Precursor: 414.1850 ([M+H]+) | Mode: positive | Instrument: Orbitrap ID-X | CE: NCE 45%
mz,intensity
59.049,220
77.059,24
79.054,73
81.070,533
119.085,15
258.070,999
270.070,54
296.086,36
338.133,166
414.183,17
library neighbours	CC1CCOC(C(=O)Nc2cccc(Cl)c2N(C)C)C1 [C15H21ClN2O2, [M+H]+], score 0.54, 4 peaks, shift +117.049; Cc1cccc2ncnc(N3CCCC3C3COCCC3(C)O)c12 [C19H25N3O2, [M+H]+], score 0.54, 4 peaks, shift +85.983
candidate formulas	C22H27N3O3S (+1.0 ppm), C16H28N7O2PS (+3.5 ppm), C13H32N7O2PS2 (-4.7 ppm); 57 CHNOPSFCl formulas within 5 ppm
formula	C22H27N3O3S
fragments	338.133 C19H20N3OS+; 258.070 C13H12N3OS+; 81.070 C6H9+; 79.054 C6H7+; 59.049 C3H7O+
rdbe	11
smiles	COCCOC1CCC(Nc2cc(=O)n(C)c3ccc(-c4cncs4)cc23)CC1
name	CD38 inhibitor 1
